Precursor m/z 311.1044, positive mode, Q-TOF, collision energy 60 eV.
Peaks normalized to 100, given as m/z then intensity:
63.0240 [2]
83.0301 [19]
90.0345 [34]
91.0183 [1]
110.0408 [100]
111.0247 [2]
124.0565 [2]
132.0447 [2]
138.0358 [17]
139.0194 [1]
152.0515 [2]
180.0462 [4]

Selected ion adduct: [M+H]+. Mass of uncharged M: 310.0965. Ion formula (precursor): C14H16FN2O5+. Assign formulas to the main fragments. 180.0462 C9H7FNO2+; 138.0358 C7H5FNO+; 110.0408 C6H5FN+. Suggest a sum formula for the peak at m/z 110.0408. C6H5FN+. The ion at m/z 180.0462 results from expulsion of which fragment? C5H9NO3. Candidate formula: C14H15FN2O5. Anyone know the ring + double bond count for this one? 8. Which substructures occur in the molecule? carboxylic acid, amide, benzene ring, morpholine, aryl fluoride. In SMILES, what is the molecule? CC(=O)Nc1cc(C(=O)N2CCOCC2C(=O)O)ccc1F.
